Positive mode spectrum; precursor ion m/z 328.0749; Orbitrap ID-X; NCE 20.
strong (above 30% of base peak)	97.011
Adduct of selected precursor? [M+H]+
So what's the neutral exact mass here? 327.0678
Neutral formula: C16H13N3O3S
Annotated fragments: 97.011 C5H5S+
Calc. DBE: 12
SMILES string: O=C(NCc1ccsc1)c1cc(-c2ccc3c(c2)OCO3)n[nH]1
